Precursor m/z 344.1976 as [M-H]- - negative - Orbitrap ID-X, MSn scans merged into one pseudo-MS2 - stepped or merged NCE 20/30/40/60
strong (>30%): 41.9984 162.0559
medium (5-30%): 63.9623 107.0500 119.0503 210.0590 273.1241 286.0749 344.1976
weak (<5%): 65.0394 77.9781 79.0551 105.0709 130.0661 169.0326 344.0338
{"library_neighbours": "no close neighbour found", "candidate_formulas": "C16H31ClF3NO (+0.7 ppm), C19H27N3O3 (-1.1 ppm), C14H30F3N3OS (-3.7 ppm); 15 CHNOPSFCl formulas within 5 ppm", "formula": "C19H27N3O3", "precursor_ion": "C19H26N3O3-", "diagnostic_ions": "41.9984 = cyanate", "smiles": "N(CCc1cccc(O)c1)C(=O)N1CCC(C(=O)N2CCCC2)CC1"}
